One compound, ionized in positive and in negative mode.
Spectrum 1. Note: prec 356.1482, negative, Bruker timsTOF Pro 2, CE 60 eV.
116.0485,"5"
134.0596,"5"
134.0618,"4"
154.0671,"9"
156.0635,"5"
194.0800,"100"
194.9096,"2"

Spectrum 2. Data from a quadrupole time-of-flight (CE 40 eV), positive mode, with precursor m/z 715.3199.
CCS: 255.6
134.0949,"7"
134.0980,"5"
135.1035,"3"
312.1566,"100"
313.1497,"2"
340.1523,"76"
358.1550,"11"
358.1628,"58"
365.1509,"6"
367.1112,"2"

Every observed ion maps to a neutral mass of 357.1555 from 356.1482 as [M-H]-, 357.1563 from 715.3199 as [2M+H]+.
{"formula": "C18H22F3NO3", "fragments": "from the [2M+H]+ precursor, 358.1628 C18H23F3NO3+, 340.1523 C18H21F3NO2+, 312.1566 C17H21F3NO+, 134.0949 C9H12N+", "smiles": "C1(C(F)(F)F)CCCC(C(=O)NCC(C)(C(=O)O)c2ccccc2)C1", "name": "2-methyl-2-phenyl-3-{[3-(trifluoromethyl)cyclohexyl]formamido}propanoic acid"}
